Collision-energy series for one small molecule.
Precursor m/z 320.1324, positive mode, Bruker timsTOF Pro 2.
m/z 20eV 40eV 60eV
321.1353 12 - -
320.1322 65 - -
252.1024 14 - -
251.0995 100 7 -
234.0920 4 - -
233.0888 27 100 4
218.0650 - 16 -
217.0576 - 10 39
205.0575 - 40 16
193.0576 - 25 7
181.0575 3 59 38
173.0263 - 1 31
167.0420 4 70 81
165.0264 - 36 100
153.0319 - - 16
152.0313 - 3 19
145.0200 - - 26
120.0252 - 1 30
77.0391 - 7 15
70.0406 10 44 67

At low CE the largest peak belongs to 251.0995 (C13H13F2N2O+); by high CE, 165.0264 (C8H3F2N2+) is largest.
1. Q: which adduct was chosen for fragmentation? [M+H]+
2. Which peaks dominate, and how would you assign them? 251.0995 C13H13F2N2O+; 233.0888 C13H11F2N2+; 218.0650 C12H8F2N2+; 217.0576 C12H7F2N2+; 205.0575 C11H7F2N2+; 193.0576 C10H7F2N2+; 181.0575 C9H7F2N2+; 167.0420 C8H5F2N2+
3. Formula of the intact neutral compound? C15H15F2N5O
4. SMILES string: N#Cc1cc(F)c(N2CCCC(O)(Cn3ccnn3)C2)c(F)c1
